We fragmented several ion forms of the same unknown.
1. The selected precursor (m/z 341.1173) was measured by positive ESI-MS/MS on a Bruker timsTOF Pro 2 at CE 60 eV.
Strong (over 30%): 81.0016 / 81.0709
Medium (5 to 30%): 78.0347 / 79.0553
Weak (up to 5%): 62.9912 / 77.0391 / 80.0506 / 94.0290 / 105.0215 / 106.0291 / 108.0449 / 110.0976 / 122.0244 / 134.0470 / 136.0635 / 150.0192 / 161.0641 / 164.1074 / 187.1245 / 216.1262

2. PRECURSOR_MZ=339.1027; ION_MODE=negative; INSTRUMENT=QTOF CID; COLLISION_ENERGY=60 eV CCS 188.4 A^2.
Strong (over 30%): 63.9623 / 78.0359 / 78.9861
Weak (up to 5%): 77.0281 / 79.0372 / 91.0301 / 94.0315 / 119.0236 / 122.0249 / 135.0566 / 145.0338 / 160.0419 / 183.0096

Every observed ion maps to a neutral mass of 340.1100 from 341.1173 as [M+H]+; 340.1100 from 339.1027 as [M-H]-.
Which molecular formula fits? C15H20N2O5S. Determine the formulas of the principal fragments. from the [M-H]- precursor, 145.0338 C6H9O2S-; 135.0566 C7H7N2O-; 78.9861 CH3O2S-; 78.0359 C5H4N-; 63.9623 O2S-. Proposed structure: CN(C(=O)c1ccc(C(=O)O)nc1)C1CCCCC1S(C)(=O)=O.
